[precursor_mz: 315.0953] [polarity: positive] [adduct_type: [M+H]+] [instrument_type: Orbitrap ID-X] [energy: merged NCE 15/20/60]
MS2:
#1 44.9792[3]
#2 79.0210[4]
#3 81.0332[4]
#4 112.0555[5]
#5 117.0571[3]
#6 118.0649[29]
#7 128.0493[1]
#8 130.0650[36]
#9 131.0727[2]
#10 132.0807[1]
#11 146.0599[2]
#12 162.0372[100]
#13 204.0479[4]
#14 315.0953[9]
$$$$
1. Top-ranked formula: C17H15FN2OS
2. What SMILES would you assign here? Cc1[nH]c2ccccc2c1SCC(=O)Nc1ccc(F)cc1
